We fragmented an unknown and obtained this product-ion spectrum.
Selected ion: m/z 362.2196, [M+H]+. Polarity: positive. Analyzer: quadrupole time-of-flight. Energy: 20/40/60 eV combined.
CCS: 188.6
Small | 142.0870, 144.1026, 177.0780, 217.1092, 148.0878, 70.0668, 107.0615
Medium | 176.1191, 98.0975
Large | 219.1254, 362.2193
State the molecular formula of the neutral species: C18H27N5O3. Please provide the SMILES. N1(C(=O)NCc2cc(C)nc(N3CCCC3)n2)CCCC(C)(C(=O)O)C1.
